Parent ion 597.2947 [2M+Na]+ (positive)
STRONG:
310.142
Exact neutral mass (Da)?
287.1521
Give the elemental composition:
C17H21NO3
Best-matching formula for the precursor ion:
C34H42N2NaO6+
Total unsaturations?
8
Instrument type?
Bruker timsTOF Pro 2
Collision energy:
60 eV
Collision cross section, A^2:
261.5
